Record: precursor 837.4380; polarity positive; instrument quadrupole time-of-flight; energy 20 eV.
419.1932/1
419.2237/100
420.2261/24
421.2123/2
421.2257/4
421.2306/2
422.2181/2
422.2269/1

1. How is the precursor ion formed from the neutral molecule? [2M+H]+
2. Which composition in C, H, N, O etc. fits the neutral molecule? C20H30N6O2S
